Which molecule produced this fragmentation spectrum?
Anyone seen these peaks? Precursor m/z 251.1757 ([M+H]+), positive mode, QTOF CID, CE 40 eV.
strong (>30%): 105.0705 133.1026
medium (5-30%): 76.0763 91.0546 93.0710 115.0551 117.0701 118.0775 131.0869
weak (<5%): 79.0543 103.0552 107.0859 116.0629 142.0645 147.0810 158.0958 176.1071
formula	C14H22N2O2
smiles	Cc1ccc(CCNC(=O)NCC(C)O)c(C)c1
